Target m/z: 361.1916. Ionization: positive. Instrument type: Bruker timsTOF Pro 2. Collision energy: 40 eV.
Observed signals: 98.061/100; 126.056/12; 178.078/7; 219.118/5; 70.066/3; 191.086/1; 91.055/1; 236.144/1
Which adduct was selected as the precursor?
[M+H]+
Which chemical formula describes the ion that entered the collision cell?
C23H25N2O2+
Major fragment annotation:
178.078 C14H10+; 126.056 C6H8NO2+; 98.061 C5H8NO+
What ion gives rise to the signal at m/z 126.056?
C6H8NO2+
Anyone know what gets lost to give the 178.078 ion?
C9H15N2O2
Diagnostic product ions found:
70.066 = pyrrolinium (proline/pyrrolidine immonium)
Formula:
C23H24N2O2
Propose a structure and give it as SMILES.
O=C(CN1CCCC1=O)NCC1CC2c3ccccc3C1c1ccccc12
